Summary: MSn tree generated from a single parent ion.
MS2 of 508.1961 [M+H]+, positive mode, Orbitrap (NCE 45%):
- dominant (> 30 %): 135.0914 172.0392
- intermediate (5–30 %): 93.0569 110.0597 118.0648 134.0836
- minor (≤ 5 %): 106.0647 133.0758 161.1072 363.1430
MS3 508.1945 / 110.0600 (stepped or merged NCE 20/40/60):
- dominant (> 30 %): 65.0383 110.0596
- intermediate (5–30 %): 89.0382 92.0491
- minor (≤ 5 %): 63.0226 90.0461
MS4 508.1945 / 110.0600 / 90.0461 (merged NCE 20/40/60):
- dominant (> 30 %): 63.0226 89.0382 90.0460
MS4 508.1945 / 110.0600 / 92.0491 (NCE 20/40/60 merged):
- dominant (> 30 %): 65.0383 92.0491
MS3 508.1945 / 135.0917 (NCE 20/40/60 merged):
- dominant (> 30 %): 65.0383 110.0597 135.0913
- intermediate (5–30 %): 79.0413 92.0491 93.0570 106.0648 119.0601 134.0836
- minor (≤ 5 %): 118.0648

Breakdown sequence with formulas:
C27H25F3N5O2+, minus C19H14F3N3O2 gives C8H11N2+
Question: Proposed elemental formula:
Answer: C27H24F3N5O2
Question: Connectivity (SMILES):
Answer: O=C(Nc1cc(C(F)(F)F)ccc1N1CCN(Cc2ccccn2)CC1)c1ccc(-c2ccncc2)o1
Question: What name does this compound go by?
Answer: SPHINX31
